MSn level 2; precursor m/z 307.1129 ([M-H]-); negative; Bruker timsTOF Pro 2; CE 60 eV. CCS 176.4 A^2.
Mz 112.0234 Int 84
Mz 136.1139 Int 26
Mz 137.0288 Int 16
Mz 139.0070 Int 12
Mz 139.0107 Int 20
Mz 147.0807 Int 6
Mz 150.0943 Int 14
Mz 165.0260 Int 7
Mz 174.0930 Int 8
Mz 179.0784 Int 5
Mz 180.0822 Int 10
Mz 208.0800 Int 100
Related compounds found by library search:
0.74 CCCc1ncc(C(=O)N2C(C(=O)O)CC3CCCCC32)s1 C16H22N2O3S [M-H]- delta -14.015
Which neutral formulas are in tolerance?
C12H21FN2O4S (-1.4 ppm), C15H20N2O3S (+2.3 ppm), C13H22F2N2S2 (+3.0 ppm), C16H13FN6 (+5.2 ppm); 40 CHNOPSFCl formulas within 10 ppm
Write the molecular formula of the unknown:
C15H20N2O3S
Product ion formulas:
208.0800 C11H14NOS-, 165.0260 C8H7NOS-, 139.0107 C6H5NOS-, 136.1139 C9H14N-, 112.0234 C5H6NS-
Structure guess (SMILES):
CCc1ncc(C(=O)N2C(C(=O)O)CC3CCCCC32)s1
